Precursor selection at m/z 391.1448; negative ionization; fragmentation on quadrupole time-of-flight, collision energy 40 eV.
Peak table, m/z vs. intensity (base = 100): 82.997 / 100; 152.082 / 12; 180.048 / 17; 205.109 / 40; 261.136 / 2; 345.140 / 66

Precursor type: [M+HCOO]-. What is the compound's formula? C17H22N4O2S. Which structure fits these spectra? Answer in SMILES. CCc1cc(C(=O)N2CCC(NC(=O)c3ccsc3)CC2)n(C)n1.
